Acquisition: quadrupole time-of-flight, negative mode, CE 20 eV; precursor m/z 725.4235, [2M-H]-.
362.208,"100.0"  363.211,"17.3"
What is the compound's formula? C19H29N3O4
Which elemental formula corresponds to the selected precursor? C38H57N6O8-
Which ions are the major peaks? 362.208 C19H28N3O4-
